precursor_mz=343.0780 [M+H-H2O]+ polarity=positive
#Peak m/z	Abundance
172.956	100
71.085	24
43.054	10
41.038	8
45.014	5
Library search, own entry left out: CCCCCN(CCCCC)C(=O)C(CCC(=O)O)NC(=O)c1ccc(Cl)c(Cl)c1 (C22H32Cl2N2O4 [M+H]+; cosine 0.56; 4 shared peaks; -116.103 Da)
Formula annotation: C14H19BCl2N2O4
Interpreted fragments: 172.956 C7H3Cl2O+; 71.085 C5H11+; 45.014 BH2O2+; 43.054 C3H7+; 41.038 C3H5+
Q: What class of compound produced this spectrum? Benzenoids > Benzene and substituted derivatives > Benzoic acids and derivatives
Elucidated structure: CC(C)CC(NC(=O)CNC(=O)c1cc(Cl)ccc1Cl)B(O)O
Title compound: Ixazomib
Instrument: Orbitrap ID-X
Collision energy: NCE 60%
